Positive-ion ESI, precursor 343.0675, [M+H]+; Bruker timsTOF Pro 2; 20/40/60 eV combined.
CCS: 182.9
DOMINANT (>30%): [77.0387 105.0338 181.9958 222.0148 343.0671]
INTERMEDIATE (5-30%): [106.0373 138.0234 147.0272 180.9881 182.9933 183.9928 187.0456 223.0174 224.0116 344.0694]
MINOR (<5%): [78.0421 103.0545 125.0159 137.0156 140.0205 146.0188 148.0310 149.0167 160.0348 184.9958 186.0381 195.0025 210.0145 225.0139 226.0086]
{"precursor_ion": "C18H16ClN2OS+", "fragments": "222.0148 C11H9ClNS+, 187.0456 C11H9NS+, 186.0381 C11H8NS+, 105.0338 C7H5O+, 77.0387 C6H5+", "formula": "C18H15ClN2OS", "rdbe": "12", "smiles": "c1cc(-c2nc(CNC(=O)c3ccccc3)sc2C)ccc1Cl"}
